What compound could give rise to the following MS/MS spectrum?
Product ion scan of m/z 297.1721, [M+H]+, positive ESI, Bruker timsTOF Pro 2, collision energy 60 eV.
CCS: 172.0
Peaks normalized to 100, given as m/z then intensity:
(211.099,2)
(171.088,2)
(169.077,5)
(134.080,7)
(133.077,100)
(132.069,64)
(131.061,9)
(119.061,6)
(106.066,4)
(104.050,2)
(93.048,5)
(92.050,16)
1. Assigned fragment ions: 169.077 C11H9N2+, 133.077 C8H9N2+, 132.069 C8H8N2+, 131.061 C8H7N2+, 119.061 C7H7N2+, 106.066 C7H8N+, 92.050 C6H6N+
2. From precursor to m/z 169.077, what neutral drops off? C6H12N2O
3. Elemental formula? C17H20N4O
4. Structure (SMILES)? Cc1nccc(C(=O)N2CC(C(C)C)Nc3ccccc32)n1
5. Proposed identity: 1-(2-methylpyrimidine-4-carbonyl)-3-(propan-2-yl)-1,2,3,4-tetrahydroquinoxaline
